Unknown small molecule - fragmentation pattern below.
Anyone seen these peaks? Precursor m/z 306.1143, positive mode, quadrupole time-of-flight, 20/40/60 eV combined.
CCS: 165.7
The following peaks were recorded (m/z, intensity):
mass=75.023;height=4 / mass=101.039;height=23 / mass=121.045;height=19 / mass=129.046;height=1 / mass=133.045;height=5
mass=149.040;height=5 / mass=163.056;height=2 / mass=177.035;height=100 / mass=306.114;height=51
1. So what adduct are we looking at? [M+H]+
2. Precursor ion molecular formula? C16H17FNO4+
3. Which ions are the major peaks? 177.035 C10H6FO2+, 149.040 C9H6FO+, 133.045 C9H6F+, 121.045 C8H6F+, 101.039 C8H5+
4. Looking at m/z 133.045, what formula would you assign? C9H6F+
5. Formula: C16H16FNO4
6. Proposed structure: Cc1c(C(=O)N2CCOC3COCC32)oc2ccc(F)cc12
7. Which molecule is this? rac-(4aR,7aR)-4-(5-fluoro-3-methyl-1-benzofuran-2-carbonyl)-hexahydro-2H-furo[3,4-b][1,4]oxazine
